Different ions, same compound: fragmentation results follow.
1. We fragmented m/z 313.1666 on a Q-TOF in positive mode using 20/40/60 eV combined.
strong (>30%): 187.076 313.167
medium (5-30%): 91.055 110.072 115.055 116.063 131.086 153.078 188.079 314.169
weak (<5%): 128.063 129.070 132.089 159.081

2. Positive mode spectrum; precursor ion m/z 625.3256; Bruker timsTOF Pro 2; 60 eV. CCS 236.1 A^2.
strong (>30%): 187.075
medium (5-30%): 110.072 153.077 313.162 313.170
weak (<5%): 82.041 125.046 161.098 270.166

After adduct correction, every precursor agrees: 312.1593 from 313.1666 as [M+H]+; 312.1592 from 625.3256 as [2M+H]+.
1. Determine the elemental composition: C17H20N4O2
2. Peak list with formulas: from the [M+H]+ precursor, 187.076 C12H11O2+; 153.078 C6H9N4O+; 131.086 C10H11+; 116.063 C9H8+; 110.072 C5H8N3+
3. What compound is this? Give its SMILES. CCn1cnnc1CNC(=O)c1oc2c(C)ccc(C)c2c1C
